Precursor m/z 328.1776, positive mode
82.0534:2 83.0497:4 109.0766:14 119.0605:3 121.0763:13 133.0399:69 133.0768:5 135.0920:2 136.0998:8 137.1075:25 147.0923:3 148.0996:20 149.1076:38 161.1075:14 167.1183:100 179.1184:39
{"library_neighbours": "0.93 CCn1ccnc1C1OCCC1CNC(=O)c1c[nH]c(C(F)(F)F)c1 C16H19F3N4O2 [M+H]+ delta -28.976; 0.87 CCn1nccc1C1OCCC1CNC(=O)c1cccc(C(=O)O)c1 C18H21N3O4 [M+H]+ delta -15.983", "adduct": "[M+H]+", "neutral_mass": "327.1695", "formula": "C17H21N5O2", "fragments": "179.1184 C10H15N2O+, 167.1183 C9H15N2O+, 161.1075 C10H13N2+, 149.1076 C9H13N2+, 148.0996 C9H12N2+, 137.1075 C8H13N2+, 133.0399 C7H5N2O+, 109.0766 C6H9N2+", "groups": "amide, nitrile, imidazole", "smiles": "CCn1ccnc1C1OCCC1CNC(=O)c1cc(C#N)[nH]c1C", "name": "5-cyano-N-{[(2R,3S)-2-(1-ethyl-1H-imidazol-2-yl)oxolan-3-yl]methyl}-2-methyl-1H-pyrrole-3-carboxamide", "instrument": "Bruker timsTOF Pro 2", "collision_energy": "40 eV", "ccs": "184.4"}
